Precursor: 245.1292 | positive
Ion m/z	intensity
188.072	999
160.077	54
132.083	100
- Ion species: [M+H-CH3OH]+
- Theoretical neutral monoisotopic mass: 276.1474
- Which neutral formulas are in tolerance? C8H20N8OS (+0.2 ppm), C15H20N2O3 (+2.7 ppm), C13H22F2N2S (+3.5 ppm), C10H20F4N2O2 (+7.4 ppm); 14 CHNOPSFCl formulas within 10 ppm
- Based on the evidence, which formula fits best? C15H20N2O3
- Parent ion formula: C14H17N2O2+
- What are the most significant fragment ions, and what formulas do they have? 188.072 C11H10NO2+, 160.077 C10H10NO+, 132.083 C9H10N+
- Precursor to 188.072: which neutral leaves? C3H7N
- Predicted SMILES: CCN1CC(C(=O)Nc2ccccc2COC)CC1=O
- Which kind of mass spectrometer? Bruker timsTOF Pro 2
- CE: 20 eV
- CCS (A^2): 168.7
